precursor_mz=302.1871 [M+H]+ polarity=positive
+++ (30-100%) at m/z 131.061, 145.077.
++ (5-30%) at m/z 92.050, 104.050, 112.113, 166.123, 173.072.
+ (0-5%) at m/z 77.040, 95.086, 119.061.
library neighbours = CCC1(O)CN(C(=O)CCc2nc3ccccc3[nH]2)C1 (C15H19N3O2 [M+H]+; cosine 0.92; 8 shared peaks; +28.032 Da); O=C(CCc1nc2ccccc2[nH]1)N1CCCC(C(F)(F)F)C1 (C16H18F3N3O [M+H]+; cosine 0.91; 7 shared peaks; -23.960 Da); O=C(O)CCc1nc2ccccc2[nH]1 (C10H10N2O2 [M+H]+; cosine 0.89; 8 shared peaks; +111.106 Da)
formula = C17H23N3O2
rdbe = 8
groups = amide; alcohol; benzene ring; imidazole
smiles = O=C(CCc1nc2ccccc2[nH]1)N1CCCCCC1CO
instrument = Bruker timsTOF Pro 2
collision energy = 60 eV
ccs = 175.1
